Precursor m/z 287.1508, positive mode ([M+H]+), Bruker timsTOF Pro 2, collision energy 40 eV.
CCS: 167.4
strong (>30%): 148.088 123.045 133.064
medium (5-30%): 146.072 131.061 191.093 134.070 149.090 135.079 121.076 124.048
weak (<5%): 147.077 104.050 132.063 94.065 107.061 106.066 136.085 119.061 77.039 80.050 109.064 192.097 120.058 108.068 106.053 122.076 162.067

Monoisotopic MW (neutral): 286.1430. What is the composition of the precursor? C15H19N4O2+. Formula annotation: C15H18N4O2. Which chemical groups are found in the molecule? amide; pyrrolidine; furan. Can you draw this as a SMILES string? Cc1cc(C)c(C(=O)N2CCCC2c2ccc(N)nn2)o1.
